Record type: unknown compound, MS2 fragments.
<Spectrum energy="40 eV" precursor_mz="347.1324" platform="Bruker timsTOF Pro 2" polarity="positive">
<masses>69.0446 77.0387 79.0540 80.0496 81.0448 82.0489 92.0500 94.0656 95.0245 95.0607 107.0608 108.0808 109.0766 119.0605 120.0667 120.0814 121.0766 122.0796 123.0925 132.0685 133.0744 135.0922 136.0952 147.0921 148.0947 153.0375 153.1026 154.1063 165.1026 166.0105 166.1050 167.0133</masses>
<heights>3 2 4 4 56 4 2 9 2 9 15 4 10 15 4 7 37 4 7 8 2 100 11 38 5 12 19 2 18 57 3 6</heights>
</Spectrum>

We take [M+H]+, so the intact neutral weighs 347.1324 - 1.0073 = 346.1251 Da.
Taking C17H16F2N4O2 from the 78 candidates at 10 ppm (+2.9 ppm error, RDBE 11).
Consistent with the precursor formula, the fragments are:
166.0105 C8H2F2NO+, loss of C9H15N3O
165.1026 C9H13N2O+, loss of C8H4F2N2O
153.1026 C8H13N2O+, loss of C9H4F2N2O
147.0921 C9H11N2+, loss of C8H6F2N2O2
135.0922 C8H11N2+, loss of C9H6F2N2O2
121.0766 C7H9N2+, loss of C10H8F2N2O2
81.0448 C4H5N2+, loss of C13H12F2N2O2
Structure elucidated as N#Cc1cc(F)c(C(=O)NCC2CCCOC2c2ccn[nH]2)c(F)c1; its formula is C17H16F2N4O2.
